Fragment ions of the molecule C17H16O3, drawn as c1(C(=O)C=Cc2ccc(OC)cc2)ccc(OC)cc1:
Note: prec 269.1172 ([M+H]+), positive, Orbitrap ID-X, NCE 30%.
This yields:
Abundant [over 30%]: m/z 135.0439 [C8H7O2+]	161.0596 [C10H9O2+]	269.1172 [C17H17O3+]
Less abundant [5 to 30%]: m/z 133.0647 [C9H9O+]
Low abundance [up to 5%]: m/z 137.0595 [C8H9O2+]
